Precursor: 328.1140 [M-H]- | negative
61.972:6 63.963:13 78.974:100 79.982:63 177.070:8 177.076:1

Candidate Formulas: C15H24NO3PS (-0.5 ppm), C14H20FN3O3S (+1.0 ppm), C12H22F3N3S2 (+1.7 ppm); 52 CHNOPSFCl formulas within 10 ppm
Formula: C14H20FN3O3S
Smiles: NS(=O)(=O)CC1CCN(C(=O)NCc2cccc(F)c2)CC1
Instrument: Bruker timsTOF Pro 2
Collision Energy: 60 eV
Ccs: 178.7
